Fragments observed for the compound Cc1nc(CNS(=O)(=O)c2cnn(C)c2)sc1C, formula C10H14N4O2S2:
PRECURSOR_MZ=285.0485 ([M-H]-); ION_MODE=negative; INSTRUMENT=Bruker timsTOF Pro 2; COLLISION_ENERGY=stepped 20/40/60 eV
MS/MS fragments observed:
[285.0494 <783> <C10H13N4O2S2-> / 145.0080 <439> <C4H5N2O2S-> / 112.0228 <999> <C5H6NS-> / 81.9758 <64> / 81.0459 <130> <C4H5N2-> / 78.0351 <60>]
